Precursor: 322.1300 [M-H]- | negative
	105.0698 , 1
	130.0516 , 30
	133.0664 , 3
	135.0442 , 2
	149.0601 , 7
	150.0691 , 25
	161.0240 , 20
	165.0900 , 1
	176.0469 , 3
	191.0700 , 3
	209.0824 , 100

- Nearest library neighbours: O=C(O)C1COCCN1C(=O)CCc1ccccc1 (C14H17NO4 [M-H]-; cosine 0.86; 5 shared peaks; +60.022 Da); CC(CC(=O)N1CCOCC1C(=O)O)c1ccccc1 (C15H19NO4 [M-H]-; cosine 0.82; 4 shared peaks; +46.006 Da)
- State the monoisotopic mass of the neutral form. 323.1369
- Candidate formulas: C9H21N7O4S (-0.9 ppm), C16H21NO6 (+1.2 ppm), C11H22ClN5O4 (+3.9 ppm), C11H23Cl2N7 (-6.0 ppm); 34 CHNOPSFCl formulas within 10 ppm
- Formula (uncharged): C16H21NO6
- Which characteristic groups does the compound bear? carboxylic acid; amide; methoxy; benzene ring; morpholine
- Write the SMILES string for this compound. COc1ccc(CCC(=O)N2CCOCC2C(=O)O)cc1OC
- MS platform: Bruker timsTOF Pro 2
- Collision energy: 40 eV
- CCS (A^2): 176.3
